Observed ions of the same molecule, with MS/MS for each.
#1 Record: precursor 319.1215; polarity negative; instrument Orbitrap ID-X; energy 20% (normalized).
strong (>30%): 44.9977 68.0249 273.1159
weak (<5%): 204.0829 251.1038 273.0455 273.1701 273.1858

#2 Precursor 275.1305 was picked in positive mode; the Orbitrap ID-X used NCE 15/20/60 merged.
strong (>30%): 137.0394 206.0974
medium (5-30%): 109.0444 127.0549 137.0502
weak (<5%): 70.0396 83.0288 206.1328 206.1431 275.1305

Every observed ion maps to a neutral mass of 274.1233 from 319.1215 as [M+HCOO]-, 274.1232 from 275.1305 as [M+H]+.
{"formula": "C14H15FN4O", "fragments": "from the [M+HCOO]- precursor, 273.1159 C14H14FN4O-, 68.0249 C2H2N3-", "smiles": "Cc1cc(C(=O)NC2CC(n3cncn3)C2)ccc1F"}
